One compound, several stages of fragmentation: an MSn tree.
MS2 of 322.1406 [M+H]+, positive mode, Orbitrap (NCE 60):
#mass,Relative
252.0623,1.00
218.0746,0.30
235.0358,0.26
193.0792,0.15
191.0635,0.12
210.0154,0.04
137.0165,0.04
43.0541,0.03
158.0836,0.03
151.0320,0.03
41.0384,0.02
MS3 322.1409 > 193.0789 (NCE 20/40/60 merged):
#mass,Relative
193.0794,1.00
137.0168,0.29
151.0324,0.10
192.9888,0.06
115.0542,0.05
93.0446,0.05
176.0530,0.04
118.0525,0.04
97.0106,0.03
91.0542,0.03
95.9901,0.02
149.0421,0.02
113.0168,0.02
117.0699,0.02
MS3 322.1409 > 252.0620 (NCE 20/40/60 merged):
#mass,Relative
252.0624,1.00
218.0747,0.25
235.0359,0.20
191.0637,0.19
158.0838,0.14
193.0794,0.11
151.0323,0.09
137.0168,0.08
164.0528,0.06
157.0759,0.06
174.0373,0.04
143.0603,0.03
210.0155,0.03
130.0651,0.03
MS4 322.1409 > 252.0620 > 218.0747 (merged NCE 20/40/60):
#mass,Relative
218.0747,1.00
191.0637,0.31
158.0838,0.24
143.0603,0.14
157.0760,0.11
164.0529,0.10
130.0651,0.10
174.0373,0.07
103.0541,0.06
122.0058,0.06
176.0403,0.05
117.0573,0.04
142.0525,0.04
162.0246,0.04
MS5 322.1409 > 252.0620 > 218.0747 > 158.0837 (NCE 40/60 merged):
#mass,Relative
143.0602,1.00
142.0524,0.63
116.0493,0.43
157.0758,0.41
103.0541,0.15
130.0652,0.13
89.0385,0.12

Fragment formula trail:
C16H24N3S2+ -(C5H10)-> C11H14N3S2+ -(H2S)-> C11H12N3S+
Molecular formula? C16H23N3S2
Best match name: 2-(isopentylsulfanyl)-7-methyl-5,6,7,8-tetrahydro[1]benzothieno[2,3-d]pyrimidin-4-ylamine
2D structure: CC(C)CCSc1nc(N)c2c3c(sc2n1)CC(C)CC3
